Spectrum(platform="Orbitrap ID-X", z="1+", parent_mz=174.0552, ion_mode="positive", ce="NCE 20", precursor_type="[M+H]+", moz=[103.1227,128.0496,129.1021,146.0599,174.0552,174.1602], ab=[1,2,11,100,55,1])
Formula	C10H7NO2
Smiles	O=C(O)c1ccc2ccccc2n1
Name	Quinoline-2-carboxylic acid
